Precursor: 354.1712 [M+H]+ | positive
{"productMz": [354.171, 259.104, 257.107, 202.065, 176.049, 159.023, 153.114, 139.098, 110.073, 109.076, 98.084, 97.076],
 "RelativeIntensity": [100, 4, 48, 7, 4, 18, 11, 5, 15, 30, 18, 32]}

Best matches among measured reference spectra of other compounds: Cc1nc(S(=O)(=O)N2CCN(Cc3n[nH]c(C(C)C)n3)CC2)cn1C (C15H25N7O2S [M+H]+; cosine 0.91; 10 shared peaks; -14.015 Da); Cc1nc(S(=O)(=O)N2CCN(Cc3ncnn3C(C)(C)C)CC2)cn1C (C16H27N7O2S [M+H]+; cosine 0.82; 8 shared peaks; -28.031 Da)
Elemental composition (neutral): C14H23N7O2S
Detected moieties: tertiary amine; sulfonamide; piperazine; imidazole
Suggested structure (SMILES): CCc1nc(CN2CCN(S(=O)(=O)c3cn(C)c(C)n3)CC2)n[nH]1
Q: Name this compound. 1-[(1,2-dimethyl-1H-imidazol-4-yl)sulfonyl]-4-[(5-ethyl-1H-1,2,4-triazol-3-yl)methyl]piperazine
Instrument: Bruker timsTOF Pro 2
CE: stepped 20/40/60 eV
Collision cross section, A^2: 182.0
